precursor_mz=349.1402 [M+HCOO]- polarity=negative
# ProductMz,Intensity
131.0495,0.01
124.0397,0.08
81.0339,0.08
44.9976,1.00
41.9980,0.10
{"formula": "C16H20N2O4", "groups": "amide, furan", "smiles": "c1coc(C)c1C(=O)NCCCCNC(=O)c1ccoc1C", "instrument": "Orbitrap ID-X", "collision_energy": "60% (normalized)"}
